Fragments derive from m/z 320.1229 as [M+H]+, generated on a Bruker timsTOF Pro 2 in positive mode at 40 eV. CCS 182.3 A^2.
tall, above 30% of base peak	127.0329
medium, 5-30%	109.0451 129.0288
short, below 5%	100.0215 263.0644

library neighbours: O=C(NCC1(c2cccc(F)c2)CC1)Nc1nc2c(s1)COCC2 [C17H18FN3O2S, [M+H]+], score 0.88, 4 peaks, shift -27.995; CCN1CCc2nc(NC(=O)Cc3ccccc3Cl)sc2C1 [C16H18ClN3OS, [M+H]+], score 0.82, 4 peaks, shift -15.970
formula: C16H18FN3OS
fragments: 127.0329 C5H7N2S+; 109.0451 C7H6F+
groups: amide; tertiary amine; benzene ring; thiazole; aryl fluoride
smiles: CCN1CCc2nc(NC(=O)Cc3cccc(F)c3)sc2C1
